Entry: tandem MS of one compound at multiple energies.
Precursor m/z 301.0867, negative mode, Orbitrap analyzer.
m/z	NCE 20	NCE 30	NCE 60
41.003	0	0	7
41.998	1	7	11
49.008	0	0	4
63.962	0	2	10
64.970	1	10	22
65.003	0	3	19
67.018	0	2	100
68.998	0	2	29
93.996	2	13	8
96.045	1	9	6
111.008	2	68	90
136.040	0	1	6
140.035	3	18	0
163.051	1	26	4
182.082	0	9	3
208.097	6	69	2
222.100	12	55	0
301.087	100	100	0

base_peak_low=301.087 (C12H17N2O5S-); base_peak_high=67.018 (C4H3O-)
1. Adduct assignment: [M-H]-
2. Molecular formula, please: C12H18N2O5S
3. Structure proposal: CCC1COCCN1C(=O)c1coc(S(=O)(=O)NC)c1
